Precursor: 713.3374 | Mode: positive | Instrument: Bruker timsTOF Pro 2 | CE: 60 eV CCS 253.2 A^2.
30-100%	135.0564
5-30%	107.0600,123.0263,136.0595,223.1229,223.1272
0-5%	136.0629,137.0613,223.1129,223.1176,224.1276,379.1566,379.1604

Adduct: [2M+H]+
Formula: C19H21FN4O2
Fragments: 223.1176 C10H15N4O2+, 107.0600 C6H7N2+
Rdbe: 11
Groups: amide, benzene ring, pyrazole, aryl fluoride
Smiles: Fc1ccc(C(=O)N2CCCN(C(=O)c3c[nH]nc3C3CC3)CC2)cc1
